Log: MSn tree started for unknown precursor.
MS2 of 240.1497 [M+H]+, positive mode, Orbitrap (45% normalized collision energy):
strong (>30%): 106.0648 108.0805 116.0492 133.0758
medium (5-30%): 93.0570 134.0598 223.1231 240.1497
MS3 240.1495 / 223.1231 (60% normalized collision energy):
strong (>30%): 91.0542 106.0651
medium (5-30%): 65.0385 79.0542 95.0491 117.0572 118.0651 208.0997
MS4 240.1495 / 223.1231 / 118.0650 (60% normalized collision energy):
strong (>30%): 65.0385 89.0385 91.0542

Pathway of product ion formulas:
C15H18N3+, minus H3N gives C15H15N2+, minus C7H7N gives C8H8N+
1. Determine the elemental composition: C15H17N3
2. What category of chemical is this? Toluenes
3. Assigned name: 1,3-Di-o-tolylguanidine
4. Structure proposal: Cc1ccccc1N=C(N)Nc1ccccc1C
